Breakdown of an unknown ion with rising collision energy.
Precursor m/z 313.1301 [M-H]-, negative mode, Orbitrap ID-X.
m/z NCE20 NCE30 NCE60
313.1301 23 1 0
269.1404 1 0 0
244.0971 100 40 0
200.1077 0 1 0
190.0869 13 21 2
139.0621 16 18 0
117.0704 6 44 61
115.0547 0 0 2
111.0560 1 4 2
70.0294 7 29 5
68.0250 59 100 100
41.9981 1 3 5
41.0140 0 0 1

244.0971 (C14H14NO3-) is most intense at low collision energy but is overtaken by 68.0250 (C2H2N3-) at high collision energy.
{"formula": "C16H18N4O3", "smiles": "O=C(O)C1CN(C(=O)CCn2ccnn2)CC1c1ccccc1"}
